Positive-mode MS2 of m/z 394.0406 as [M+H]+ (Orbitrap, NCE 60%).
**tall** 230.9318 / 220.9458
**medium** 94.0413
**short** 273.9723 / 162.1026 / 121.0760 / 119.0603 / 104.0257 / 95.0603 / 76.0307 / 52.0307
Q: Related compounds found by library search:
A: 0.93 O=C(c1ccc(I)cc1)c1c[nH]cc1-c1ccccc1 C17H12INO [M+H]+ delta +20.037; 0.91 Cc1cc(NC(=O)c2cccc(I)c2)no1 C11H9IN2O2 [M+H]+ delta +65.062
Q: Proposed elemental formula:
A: C16H16IN3O
Q: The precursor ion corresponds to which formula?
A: C16H17IN3O+
Q: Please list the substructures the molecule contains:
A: amide, benzene ring, pyridine, piperazine
Q: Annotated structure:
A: O=C(c1cccc(I)c1)N1CCN(c2ccccn2)CC1
